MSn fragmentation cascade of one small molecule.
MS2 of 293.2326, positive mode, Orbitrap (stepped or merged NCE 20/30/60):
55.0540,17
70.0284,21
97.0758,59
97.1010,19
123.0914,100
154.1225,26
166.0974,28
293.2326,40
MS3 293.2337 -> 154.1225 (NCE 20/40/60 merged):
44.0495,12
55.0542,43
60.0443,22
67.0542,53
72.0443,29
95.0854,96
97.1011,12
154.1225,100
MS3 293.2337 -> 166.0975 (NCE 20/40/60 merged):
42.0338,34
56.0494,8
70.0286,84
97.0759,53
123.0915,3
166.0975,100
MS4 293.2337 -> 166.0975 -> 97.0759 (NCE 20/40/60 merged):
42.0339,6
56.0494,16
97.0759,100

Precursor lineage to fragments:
C16H29N4O+ -(C7H13N3)-> C9H16NO+
C16H29N4O+ -(C8H17N)-> C8H12N3O+ -(C3H3NO)-> C5H9N2+
Q: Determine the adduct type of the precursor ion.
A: [M+H]+
Q: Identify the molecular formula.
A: C16H28N4O
Q: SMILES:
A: Cc1c(C(C)NC(=O)N(C)CC2CCCCC2)cnn1C
